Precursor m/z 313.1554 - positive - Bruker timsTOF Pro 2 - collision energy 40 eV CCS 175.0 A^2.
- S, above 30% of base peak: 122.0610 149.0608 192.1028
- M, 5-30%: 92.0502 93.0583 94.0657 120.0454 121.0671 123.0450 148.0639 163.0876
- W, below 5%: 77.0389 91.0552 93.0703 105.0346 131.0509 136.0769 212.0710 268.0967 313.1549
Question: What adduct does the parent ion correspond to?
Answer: [M+H]+
Question: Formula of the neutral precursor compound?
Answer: C18H20N2O3
Question: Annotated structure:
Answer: CCN(Cc1ccc2c(c1)OCCO2)C(=O)c1ccc(C)nc1
Question: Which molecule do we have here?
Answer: N-[(2,3-dihydro-1,4-benzodioxin-6-yl)methyl]-N-ethyl-6-methylpyridine-3-carboxamide
